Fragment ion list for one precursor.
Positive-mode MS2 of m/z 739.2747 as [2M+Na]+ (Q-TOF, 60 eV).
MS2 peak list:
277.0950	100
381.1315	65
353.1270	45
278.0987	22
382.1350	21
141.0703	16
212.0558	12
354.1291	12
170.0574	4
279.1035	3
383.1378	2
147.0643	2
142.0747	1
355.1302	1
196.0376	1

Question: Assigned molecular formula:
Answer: C21H18N4O2
Question: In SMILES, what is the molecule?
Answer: O=C(CCn1nnc2ccccc2c1=O)NCc1ccc2ccccc2c1
